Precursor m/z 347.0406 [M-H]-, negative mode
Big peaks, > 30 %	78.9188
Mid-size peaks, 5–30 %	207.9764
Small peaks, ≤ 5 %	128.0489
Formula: C16H17BrN2O2
Fragments: 207.9764 C9H7BrN-, 78.9188 Br-
Diagnostic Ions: 78.9188 = bromide
Groups: amide, benzene ring, indole, aryl bromide
Smiles: O1C2CCC1C(NC(=O)c1cc3c(C)ccc(Br)c3[nH]1)C2
Instrument: Bruker timsTOF Pro 2
Collision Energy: 60 eV
Ccs: 178.4
